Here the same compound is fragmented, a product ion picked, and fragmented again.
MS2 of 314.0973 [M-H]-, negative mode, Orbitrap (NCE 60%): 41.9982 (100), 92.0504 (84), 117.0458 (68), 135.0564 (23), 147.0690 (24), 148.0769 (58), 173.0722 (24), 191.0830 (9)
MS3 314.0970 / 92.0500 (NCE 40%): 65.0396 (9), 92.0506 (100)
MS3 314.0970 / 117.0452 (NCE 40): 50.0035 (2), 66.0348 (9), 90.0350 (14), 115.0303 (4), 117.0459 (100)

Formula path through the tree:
C16H16N3O2S-, minus C10H10N2O2S gives C6H6N-
C16H16N3O2S-, minus C9H11NO2S gives C7H5N2-
FORMULA: C16H17N3O2S
SMILES: CCC(=O)Nc1ccc(C(=O)NN=Cc2sccc2C)cc1
NAME: N-[4-({2-[(3-methyl-2-thienyl)methylene]hydrazino}carbonyl)phenyl]propanamide
